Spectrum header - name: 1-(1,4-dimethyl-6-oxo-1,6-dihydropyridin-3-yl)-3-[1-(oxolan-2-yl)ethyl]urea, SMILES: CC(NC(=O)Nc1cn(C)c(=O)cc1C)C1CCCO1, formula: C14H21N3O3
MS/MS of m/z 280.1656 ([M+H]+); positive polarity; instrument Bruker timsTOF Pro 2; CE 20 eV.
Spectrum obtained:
99.0810 (4)[C6H11O+] 116.1077 (10)[C6H14NO+] 139.0870 (2)[C7H11N2O+] 165.0668 (100)[C8H9N2O2+]
280.1661 (83)[C14H22N3O3+]
Ion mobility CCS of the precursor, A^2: 166.4
